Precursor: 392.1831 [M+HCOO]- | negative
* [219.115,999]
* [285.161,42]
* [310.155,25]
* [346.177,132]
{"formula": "C18H25N3O4", "fragments": "346.177 C18H24N3O4-; 285.161 C17H21N2O2-; 219.115 C12H15N2O2-", "smiles": "NC(=O)C1(O)CCN(C(=O)c2ccnc(OC3CCCCC3)c2)CC1", "instrument": "Bruker timsTOF Pro 2", "collision_energy": "40 eV", "ccs": "202.4"}
